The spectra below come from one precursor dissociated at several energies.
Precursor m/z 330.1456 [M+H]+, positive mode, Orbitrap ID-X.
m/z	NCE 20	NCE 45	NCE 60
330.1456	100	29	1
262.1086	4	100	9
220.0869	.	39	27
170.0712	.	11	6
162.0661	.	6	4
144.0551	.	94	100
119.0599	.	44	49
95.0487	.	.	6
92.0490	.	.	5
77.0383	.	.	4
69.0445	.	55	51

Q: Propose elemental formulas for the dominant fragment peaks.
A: 262.1086 C15H12N5+; 69.0445 C3H5N2+
Q: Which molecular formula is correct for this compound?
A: C18H15N7
Q: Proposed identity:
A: N~2~,N~4~-diphenyl-6-(1H-pyrazol-1-yl)-1,3,5-triazine-2,4-diamine
Q: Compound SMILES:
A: c1ccc(Nc2nc(Nc3ccccc3)nc(-n3cccn3)n2)cc1
